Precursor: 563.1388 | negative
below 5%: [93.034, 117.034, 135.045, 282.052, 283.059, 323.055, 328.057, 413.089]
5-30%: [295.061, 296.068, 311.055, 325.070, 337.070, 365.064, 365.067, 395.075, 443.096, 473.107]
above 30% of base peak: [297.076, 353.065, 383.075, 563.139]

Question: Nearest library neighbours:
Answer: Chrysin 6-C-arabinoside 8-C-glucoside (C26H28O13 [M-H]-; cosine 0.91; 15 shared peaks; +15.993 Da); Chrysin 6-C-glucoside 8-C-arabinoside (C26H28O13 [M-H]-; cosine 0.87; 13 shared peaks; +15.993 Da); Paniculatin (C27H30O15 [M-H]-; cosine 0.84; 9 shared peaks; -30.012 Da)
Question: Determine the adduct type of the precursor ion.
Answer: [M-H]-
Question: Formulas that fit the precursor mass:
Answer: C33H31Cl2FOS (+0.7 ppm), C26H28O14 (-3.2 ppm), C21H32Cl2F6O6 (-3.4 ppm); 384 CHNOPSFCl formulas within 5 ppm
Question: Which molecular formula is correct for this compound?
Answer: C26H28O14
Question: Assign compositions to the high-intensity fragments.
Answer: 383.075 C20H15O8-, 353.065 C19H13O7-, 297.076 C17H13O5-
Question: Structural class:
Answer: Phenylpropanoids and polyketides > Flavonoids > Flavonoid glycosides
Question: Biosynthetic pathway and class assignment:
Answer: Shikimates and Phenylpropanoids / Flavonoids / Flavones
Question: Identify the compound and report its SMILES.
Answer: O=c1cc(-c2ccc(O)cc2)oc2c(C3OC(CO)C(O)C(O)C3O)c(O)c(C3OCC(O)C(O)C3O)c(O)c12
Question: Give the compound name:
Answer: isoschaftoside
Question: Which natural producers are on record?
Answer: Passiflora incarnata, Vicia faba, Vitex polygama, Trigonella foenum-graecum, among others
Question: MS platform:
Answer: Orbitrap ID-X, MSn scans merged into one pseudo-MS2
Question: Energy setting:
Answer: merged NCE 20/40/45/60
